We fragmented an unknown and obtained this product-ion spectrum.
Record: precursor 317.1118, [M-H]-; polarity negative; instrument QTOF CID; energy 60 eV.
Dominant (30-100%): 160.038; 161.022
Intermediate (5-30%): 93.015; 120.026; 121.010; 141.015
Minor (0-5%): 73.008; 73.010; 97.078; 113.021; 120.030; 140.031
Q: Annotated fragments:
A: 161.022 C7H4F3O-; 141.015 C7H3F2O-; 121.010 C7H2FO-; 113.021 C6H3F2-
Q: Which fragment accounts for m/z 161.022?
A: C7H4F3O-
Q: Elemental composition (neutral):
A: C14H17F3N2O3
Q: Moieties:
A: amide; urea; benzene ring; trifluoromethyl
Q: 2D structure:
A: CC(C)(C)NC(=O)NC(=O)COc1cccc(C(F)(F)F)c1
